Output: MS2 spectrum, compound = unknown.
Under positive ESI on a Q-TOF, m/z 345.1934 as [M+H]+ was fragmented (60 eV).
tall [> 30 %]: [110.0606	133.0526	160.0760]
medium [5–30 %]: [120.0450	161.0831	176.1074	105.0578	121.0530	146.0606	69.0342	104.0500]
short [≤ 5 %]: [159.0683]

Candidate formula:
C18H24N4O3
Predicted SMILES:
COc1ccccc1N1CCC(NC(=O)NCc2nc(C)c(C)o2)C1
